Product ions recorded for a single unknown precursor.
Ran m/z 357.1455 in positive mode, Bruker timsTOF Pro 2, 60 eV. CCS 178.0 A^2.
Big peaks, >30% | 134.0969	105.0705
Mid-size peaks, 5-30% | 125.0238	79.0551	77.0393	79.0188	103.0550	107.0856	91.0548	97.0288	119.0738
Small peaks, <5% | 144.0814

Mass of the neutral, [M+H]+ basis: 357.1455 - 1.0073 = 356.1382 Da
Candidates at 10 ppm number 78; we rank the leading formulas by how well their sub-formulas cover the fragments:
C16H21FN2O6 -0.4 ppm, 100%
C12H20N8O3S +0.9 ppm, 100%
C19H20N2O5 +2.8 ppm, 100%
C17H22F2N2O2S +3.4 ppm, 100%
C9H19ClF2N10O -5.0 ppm, 96%
Equal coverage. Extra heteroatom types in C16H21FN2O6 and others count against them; C19H20N2O5 stands (+2.8 ppm, RDBE 11).
Fragment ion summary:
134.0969 C9H12N+, loss of C10H9NO5
125.0238 C6H5O3+, loss of C13H16N2O2
105.0705 C8H9+, loss of C11H12N2O5
79.0188 C5H3O+, loss of C14H18N2O4
77.0393 C6H5+, loss of C13H16N2O5; phenyl
Structural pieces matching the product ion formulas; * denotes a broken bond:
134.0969 *CN(*)c1cccc(C)c1C
125.0238 *Cc1ccc(C(=O)O)o1
105.0705 *c1cccc(C)c1C
79.0188 *Cc1ccc(*)o1
The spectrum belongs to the C19H20N2O5 compound Cc1cccc(N2CC(C(=O)NCc3ccc(C(=O)O)o3)CC2=O)c1C.
